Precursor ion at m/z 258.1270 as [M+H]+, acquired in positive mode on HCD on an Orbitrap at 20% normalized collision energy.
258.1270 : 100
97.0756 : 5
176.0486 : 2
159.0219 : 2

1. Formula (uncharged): C11H19N3O2S
2. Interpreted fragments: 97.0756 C5H9N2+
3. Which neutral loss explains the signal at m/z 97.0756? C6H11NO2S
4. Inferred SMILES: Cc1n[nH]c(C)c1S(=O)(=O)NCC1CCCC1
